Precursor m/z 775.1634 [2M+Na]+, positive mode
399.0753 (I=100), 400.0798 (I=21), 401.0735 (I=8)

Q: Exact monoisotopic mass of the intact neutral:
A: 376.0857
Q: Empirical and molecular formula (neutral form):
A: C19H15F3N2OS
Q: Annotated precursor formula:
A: C38H30F6N4NaO2S2+
Q: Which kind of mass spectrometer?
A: Bruker timsTOF Pro 2
Q: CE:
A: stepped 20/40/60 eV
Q: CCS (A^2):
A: 251.8
